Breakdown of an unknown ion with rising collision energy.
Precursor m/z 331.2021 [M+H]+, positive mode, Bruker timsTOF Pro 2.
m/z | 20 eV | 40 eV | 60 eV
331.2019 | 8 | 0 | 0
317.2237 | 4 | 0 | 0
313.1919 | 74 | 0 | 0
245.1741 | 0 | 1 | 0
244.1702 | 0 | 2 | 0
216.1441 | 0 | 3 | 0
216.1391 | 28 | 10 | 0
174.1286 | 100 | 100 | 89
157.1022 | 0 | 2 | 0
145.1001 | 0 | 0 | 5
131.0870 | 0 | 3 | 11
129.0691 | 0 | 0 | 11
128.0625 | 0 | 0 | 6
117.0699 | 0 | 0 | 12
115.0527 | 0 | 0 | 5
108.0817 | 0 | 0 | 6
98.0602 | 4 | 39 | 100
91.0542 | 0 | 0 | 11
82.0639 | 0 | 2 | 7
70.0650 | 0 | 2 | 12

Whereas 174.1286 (C12H16N+) is the most intense fragment under gentle conditions, 98.0602 (C5H8NO+) prevails under harsh ones.
fragments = 313.1919 C19H25N2O2+, 216.1391 C14H18NO+, 174.1286 C12H16N+, 131.0870 C10H11+, 129.0691 C10H9+, 117.0699 C9H9+, 98.0602 C5H8NO+, 91.0542 C7H7+
formula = C19H26N2O3
smiles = O=C1CCCC(CC(=O)N2CCC(c3ccccc3CO)CC2)N1
name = 6-(2-{4-[2-(hydroxymethyl)phenyl]piperidin-1-yl}-2-oxoethyl)piperidin-2-one
